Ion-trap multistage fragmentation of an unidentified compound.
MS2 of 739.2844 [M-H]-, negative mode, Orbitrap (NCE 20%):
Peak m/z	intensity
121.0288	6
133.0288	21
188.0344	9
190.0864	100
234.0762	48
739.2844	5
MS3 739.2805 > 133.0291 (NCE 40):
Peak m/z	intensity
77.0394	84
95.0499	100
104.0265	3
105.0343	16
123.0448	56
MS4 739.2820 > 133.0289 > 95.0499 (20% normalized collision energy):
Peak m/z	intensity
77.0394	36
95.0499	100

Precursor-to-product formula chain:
C37H47N4O8S2- -(C29H42N4O6S2)-> C8H5O2-
FORMULA	C37H48N4O8S2
CLASS	Organic acids and derivatives > Carboxylic acids and derivatives > Amino acids, peptides, and analogues
SMILES	CCCCC1(CCCC)CN(c2ccccc2)c2cc(SC)c(OCC(=O)NC(C(=O)NC(CC)C(=O)O)c3ccc(O)cc3)cc2S(=O)(=O)N1
NAME	Odevixibat
